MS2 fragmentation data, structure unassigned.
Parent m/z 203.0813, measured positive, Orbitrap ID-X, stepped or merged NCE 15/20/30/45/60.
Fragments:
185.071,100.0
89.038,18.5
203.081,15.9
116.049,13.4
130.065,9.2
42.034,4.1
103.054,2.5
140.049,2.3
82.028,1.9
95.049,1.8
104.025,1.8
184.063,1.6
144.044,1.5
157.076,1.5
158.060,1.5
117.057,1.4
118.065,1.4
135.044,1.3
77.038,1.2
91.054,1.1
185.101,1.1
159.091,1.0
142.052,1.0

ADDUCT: [M+H]+
NEUTRAL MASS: 202.0742
FRAGMENTS: 185.071 C11H9N2O+, 89.038 C7H5+
FORMULA: C11H10N2O2
RDBE: 8
SMILES: Cc1ccn(-c2ccccc2C(=O)O)n1
